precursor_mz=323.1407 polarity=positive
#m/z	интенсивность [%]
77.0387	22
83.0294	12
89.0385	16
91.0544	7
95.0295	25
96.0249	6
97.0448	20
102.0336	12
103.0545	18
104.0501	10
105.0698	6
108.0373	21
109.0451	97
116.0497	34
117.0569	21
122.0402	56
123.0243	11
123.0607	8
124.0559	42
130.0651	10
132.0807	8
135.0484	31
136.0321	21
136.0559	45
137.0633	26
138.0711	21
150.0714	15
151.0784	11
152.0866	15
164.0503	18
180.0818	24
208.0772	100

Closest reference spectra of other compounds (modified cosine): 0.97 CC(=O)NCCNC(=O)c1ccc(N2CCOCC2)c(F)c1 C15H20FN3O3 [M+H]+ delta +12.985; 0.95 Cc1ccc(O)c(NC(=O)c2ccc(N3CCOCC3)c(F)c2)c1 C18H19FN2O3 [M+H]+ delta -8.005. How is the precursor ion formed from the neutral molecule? [M+H]+. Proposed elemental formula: C16H19FN2O4. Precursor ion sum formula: C16H20FN2O4+. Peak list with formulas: 208.0772 C11H11FNO2+; 137.0633 C8H8FN+; 136.0559 C8H7FN+; 135.0484 C8H6FN+; 124.0559 C7H7FN+; 122.0402 C7H5FN+; 116.0497 C8H6N+; 109.0451 C7H6F+. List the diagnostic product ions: 109.0451 = fluorobenzyl, 77.0387 = phenyl. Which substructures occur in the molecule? carboxylic acid; amide; aniline nitrogen; benzene ring; morpholine; pyrrolidine; aryl fluoride. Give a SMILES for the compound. O=C(O)C1CCCN1C(=O)c1ccc(N2CCOCC2)c(F)c1. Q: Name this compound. (2R)-1-[3-fluoro-4-(morpholin-4-yl)benzoyl]pyrrolidine-2-carboxylic acid. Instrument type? Bruker timsTOF Pro 2. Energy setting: 60 eV. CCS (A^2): 176.4.
